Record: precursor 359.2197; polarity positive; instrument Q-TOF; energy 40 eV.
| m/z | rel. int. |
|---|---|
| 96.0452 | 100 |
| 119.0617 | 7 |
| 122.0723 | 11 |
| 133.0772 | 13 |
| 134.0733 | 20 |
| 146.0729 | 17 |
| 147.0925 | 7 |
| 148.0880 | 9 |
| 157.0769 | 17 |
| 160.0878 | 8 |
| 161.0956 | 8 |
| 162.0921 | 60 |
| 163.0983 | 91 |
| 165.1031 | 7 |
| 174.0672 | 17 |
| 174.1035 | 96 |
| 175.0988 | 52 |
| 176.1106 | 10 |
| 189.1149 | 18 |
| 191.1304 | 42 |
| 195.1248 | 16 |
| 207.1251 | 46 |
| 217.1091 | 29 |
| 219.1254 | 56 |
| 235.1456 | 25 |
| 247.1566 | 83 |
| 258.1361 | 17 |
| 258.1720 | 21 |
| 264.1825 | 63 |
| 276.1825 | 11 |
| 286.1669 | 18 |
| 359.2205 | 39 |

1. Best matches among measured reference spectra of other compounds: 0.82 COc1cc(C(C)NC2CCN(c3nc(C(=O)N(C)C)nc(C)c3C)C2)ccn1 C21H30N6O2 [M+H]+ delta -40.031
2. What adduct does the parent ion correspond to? [M+H]+
3. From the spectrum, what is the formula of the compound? C18H26N6O2
4. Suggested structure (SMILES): c1(C)c(C)nc(C(=O)N(C)C)nc1N1CCC(NCc2cc(C)no2)C1
